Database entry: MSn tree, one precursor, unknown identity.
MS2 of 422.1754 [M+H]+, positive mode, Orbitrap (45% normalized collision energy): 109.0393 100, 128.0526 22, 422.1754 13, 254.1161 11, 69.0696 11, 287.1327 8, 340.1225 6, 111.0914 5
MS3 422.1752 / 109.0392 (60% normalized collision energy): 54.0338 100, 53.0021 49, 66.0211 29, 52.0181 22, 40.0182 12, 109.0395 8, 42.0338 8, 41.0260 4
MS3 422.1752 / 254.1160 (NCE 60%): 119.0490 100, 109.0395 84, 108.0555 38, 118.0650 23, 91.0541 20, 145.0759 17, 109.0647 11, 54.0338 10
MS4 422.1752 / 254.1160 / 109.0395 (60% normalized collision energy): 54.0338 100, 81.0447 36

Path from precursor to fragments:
C21H24N7OS+, minus C16H19N5S gives C5H5N2O+
Q: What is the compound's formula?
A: C21H23N7OS
Q: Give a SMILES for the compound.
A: Cc1cccc(-c2nc3sc(N4CCCCC4)nn3c2NC(=O)c2ccnn2C)c1
